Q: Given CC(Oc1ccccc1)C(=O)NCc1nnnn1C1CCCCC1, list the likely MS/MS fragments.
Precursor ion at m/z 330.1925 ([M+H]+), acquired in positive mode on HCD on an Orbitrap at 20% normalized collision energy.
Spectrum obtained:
m/z	56.049	100.061	121.064	126.077	150.091	154.072	182.140	208.156	248.114	330.191
Intensity	10	25	38	40	2	3	8	6	100	13
assignment	C3H6N+	C2H6N5+	C8H9O+	C4H8N5+	C9H12NO+	C5H8N5O+	C8H16N5+	C10H18N5+	C11H14N5O2+	C17H24N5O2+
